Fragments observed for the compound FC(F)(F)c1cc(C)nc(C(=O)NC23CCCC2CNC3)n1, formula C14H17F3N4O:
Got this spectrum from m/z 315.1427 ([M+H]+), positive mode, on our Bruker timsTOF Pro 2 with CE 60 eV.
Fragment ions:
strong (>30%): 161.0331 [C6H4F3N2+] 81.0703 [C6H9+]
medium (5-30%): 77.0391 [C6H5+] 141.0267 110.0971 [C7H12N+] 91.0547 [C7H7+] 93.0706 79.0548
